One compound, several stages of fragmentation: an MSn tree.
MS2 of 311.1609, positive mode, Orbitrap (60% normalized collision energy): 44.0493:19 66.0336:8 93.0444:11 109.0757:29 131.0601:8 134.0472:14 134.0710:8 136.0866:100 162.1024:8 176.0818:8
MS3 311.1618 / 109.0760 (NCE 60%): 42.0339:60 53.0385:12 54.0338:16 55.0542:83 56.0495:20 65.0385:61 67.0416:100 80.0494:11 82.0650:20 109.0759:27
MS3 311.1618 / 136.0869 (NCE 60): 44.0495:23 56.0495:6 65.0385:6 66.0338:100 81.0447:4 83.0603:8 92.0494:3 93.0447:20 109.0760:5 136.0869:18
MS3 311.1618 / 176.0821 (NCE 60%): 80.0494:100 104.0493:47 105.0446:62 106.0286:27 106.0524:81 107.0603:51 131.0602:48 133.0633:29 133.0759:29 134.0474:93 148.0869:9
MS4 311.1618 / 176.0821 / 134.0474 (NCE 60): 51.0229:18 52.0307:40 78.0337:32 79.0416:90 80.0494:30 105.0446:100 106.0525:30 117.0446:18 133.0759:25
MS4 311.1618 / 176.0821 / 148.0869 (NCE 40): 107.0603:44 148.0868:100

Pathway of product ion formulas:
C16H19N6O+, minus C9H9N3O gives C7H10N3+
C16H19N6O+, minus C7H9N3 gives C9H10N3O+, minus C2H4N gives C7H6N2O+
C16H19N6O+, minus C7H9N3 gives C9H10N3O+, minus CO gives C8H10N3+
The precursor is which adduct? [M+H]+
Proposed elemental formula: C16H18N6O
Can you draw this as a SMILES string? Cc1cncnc1N1CCN(c2cccc3[nH]c(=O)[nH]c23)CC1
